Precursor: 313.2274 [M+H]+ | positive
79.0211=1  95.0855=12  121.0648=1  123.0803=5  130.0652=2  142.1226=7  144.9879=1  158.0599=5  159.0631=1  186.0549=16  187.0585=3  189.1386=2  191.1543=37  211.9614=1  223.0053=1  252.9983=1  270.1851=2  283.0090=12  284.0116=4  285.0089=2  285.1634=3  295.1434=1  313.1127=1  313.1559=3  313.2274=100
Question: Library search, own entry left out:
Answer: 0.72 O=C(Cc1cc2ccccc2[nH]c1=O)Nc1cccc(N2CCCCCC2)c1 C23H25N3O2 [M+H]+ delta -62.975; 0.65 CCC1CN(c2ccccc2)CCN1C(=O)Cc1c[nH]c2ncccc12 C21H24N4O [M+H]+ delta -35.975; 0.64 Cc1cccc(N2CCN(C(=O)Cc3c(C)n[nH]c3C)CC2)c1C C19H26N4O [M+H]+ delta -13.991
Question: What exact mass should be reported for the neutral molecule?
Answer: 312.2202
Question: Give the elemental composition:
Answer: C20H28N2O
Question: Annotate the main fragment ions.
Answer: 191.1543 C12H19N2+, 123.0803 C8H11O+, 95.0855 C7H11+
Question: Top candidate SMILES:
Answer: Cc1cccc(N2CCN(C(=O)C3CC4CCC3C4)CC2)c1C
Question: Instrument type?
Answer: Orbitrap ID-X
Question: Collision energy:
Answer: NCE 20%
